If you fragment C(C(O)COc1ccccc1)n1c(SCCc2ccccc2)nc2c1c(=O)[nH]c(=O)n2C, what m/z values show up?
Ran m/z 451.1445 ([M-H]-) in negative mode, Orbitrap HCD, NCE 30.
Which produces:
# mz Int.
93.0340 100
179.0202 44
197.0129 47
210.0209 45
252.0313 60
253.0391 42
304.0752 19
313.0934 85
346.0732 85
347.0809 22
357.1017 39
451.1441 20
